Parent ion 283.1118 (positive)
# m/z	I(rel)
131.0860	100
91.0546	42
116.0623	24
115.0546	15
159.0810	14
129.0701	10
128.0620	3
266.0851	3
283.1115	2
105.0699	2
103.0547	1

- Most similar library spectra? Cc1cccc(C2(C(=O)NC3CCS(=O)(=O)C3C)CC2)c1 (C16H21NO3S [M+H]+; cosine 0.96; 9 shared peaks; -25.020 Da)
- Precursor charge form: [M+H]+
- From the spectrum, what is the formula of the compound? C13H18N2O3S
- Compound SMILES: O=S(N)(=O)CCNC(=O)C1(c2cccc(C)c2)CC1
- MS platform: Bruker timsTOF Pro 2
- Energy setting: stepped 20/40/60 eV
- Collision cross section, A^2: 164.3
